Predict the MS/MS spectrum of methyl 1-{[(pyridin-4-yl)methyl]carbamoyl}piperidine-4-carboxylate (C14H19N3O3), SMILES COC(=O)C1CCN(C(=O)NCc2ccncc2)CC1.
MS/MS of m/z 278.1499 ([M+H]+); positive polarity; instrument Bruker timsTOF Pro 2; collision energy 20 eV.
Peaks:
    112.0763[6] "C6H10NO+"
    135.0557[75] "C7H7N2O+"
    142.0868[6] "C7H12NO2+"
    144.1024[29] "C7H14NO2+"
    170.0818[10] "C8H12NO3+"
    278.1508[100] "C14H20N3O3+"
